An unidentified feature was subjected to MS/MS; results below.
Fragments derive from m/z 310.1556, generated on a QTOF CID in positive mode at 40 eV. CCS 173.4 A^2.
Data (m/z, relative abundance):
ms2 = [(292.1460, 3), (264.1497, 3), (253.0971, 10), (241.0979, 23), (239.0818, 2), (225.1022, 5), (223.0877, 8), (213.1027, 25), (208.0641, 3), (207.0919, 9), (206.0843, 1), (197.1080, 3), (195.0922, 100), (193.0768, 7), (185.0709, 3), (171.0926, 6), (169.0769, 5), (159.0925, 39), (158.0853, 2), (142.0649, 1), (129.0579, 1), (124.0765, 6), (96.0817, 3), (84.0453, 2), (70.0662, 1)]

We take [M+H]+, so the intact neutral weighs 310.1556 - 1.0073 = 309.1483 Da.
Considering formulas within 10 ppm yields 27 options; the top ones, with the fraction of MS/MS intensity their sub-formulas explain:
C9H21FN7O2P +1.6 ppm, 93%
C18H19N3O2 +1.9 ppm, 100%
C8H17F2N9O2 +3.2 ppm, 96%
C10H23N5O4S +4.0 ppm, 84%
C11H16FN9O +6.9 ppm, 99%
C11H16FN9O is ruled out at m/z 264.1497, a fragment that C18H19N3O2 explains as C17H18N3+.
Fragments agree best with C18H19N3O2, which has 11 rings plus double bonds and a +1.9 ppm error.
How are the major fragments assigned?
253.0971 C15H13N2O2+, loss of C3H7N
241.0979 C14H13N2O2+, loss of C4H7N
223.0877 C14H11N2O+, loss of C4H9NO
213.1027 C13H13N2O+, loss of C5H7NO
207.0919 C14H11N2+, loss of C4H9NO2
195.0922 C13H11N2+, loss of C5H9NO2
159.0925 C10H11N2+, loss of C8H9NO2
Bond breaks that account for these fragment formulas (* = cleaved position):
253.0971 *CC(CC(*)=O)C(=O)Nc1cccc2ccc(C)nc12
241.0979 *C(=O)CC(*)C(=O)Nc1cccc2ccc(C)nc12
223.0877 *CC(C*)C(=O)Nc1cccc2ccc(C)nc12
159.0925 *Nc1cccc2ccc(C)nc12
The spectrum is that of 1-cyclopropyl-N-(2-methylquinolin-8-yl)-5-oxopyrrolidine-3-carboxamide, C18H19N3O2, SMILES Cc1ccc2cccc(NC(=O)C3CC(=O)N(C4CC4)C3)c2n1.
